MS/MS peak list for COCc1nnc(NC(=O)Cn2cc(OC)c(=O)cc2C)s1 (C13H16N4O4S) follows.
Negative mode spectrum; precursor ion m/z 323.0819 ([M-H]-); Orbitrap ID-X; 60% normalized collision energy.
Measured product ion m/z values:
123.0327 100
57.9755 86
163.0278 61
178.0514 60
138.0563 32
162.0676 29
72.9865 26
147.0440 26
